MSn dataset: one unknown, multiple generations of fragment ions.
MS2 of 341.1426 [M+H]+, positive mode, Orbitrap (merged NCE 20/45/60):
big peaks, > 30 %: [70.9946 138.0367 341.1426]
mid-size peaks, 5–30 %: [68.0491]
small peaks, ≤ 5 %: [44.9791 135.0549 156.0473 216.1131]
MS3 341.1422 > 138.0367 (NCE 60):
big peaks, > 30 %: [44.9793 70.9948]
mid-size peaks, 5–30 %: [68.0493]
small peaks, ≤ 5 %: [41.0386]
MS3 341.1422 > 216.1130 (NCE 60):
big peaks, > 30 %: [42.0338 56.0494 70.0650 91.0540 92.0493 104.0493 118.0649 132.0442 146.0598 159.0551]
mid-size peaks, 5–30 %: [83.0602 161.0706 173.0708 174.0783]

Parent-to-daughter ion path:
C18H21N4OS+ -(C11H13N3O)-> C7H8NS+
C18H21N4OS+ -(C6H7NS)-> C12H14N3O+
So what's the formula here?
C18H20N4OS
Structure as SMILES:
c1ccc2oc(N3CCN(Cc4csc(C5CC5)n4)CC3)nc2c1
